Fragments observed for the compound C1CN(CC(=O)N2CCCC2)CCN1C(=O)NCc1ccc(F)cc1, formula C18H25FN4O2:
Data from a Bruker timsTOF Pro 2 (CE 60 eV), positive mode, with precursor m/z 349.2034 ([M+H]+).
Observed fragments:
99.0927, 100 = C5H11N2+ | 109.0461, 51 = C7H6F+ | 125.0718, 15 | 70.0665, 11 = C4H8N+ | 84.0693, 11 = C4H8N2+ | 83.0304, 4 | 83.0614, 3 = C4H7N2+ | 173.0210, 2 | 127.0875, 2 = C6H11N2O+ | 84.0818, 2 = C5H10N+
Collision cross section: 190.1
